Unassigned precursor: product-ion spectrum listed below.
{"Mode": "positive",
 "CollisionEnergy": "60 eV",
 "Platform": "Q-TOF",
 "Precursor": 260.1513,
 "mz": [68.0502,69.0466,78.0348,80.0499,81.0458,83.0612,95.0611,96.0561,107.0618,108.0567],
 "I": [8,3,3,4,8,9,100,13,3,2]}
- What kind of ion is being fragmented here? [M+H]+
- What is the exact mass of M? 259.1433
- Calculated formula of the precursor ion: C13H18N5O+
- Which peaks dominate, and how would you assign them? 96.0561 C4H6N3+; 95.0611 C5H7N2+; 83.0612 C4H7N2+; 81.0458 C4H5N2+; 80.0499 C5H6N+
- Assign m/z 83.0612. C4H7N2+
- Assign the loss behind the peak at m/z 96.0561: C9H12N2O
- MolecularFormula: C13H17N5O
- How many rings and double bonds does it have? 8
- Structural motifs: amide, pyrazole
- Structural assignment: Cc1cnn(CC(=O)Nc2cnn(CC3CC3)c2)c1
